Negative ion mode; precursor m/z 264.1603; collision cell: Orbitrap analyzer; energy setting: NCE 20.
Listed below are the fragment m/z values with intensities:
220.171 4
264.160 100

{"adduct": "[M-H]-", "formula": "C15H23NO3", "fragments": "220.171 C14H22NO-", "groups": "carboxylic acid, amide, piperidine", "smiles": "O=C(O)CC1CCN(C(=O)C2CCC=CCC2)CC1"}
